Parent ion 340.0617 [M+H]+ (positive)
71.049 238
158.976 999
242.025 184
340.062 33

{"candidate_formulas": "C15H15Cl2N3O2 (+0.9 ppm), C10H20ClF2NO3S2 (+0.9 ppm), C11H16ClFN3O4P (-2.0 ppm), C8H19FNO8PS (-2.6 ppm), C19H6FN5O (-3.6 ppm); 50 CHNOPSFCl formulas within 5 ppm", "formula": "C15H15Cl2N3O2", "fragments": "242.025 C10H10Cl2N3+, 158.976 C7H5Cl2+, 71.049 C4H7O+", "smiles": "O=C(Nc1cnn(Cc2ccc(Cl)c(Cl)c2)c1)C1CCCO1", "instrument": "Orbitrap ID-X", "collision_energy": "30% (normalized)"}
